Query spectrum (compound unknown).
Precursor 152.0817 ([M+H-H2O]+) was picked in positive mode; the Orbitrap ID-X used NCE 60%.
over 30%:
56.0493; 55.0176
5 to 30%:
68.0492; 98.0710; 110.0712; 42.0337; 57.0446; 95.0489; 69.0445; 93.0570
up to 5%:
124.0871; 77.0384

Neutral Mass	169.0851
Fragments	110.0712 C5H8N3+, 98.0710 C4H8N3+, 55.0176 C3H3O+
Formula	C7H11N3O2
Smiles	Cc1nnc(CCC(=O)O)n1C
